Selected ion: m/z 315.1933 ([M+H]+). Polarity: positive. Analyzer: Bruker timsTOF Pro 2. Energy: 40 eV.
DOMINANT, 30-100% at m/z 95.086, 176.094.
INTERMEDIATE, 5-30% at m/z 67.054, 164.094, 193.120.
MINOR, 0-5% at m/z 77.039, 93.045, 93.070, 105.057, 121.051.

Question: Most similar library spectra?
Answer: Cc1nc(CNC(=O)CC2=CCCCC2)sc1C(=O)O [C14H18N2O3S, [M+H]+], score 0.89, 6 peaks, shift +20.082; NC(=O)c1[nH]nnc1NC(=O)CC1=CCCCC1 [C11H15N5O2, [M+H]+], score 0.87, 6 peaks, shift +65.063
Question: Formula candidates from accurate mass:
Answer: C8H24ClFN10 (+0.7 ppm), C16H22N6O (+1.6 ppm), C15H27ClN4O (-4.2 ppm), C20H26O3 (-6.9 ppm); 23 CHNOPSFCl formulas within 10 ppm
Question: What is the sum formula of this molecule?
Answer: C16H22N6O
Question: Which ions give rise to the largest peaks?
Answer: 176.094 C8H10N5+, 164.094 C7H10N5+, 95.086 C7H11+
Question: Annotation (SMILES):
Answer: CN(C)c1ccc2nnc(CNC(=O)C3(C)CC=CCC3)n2n1
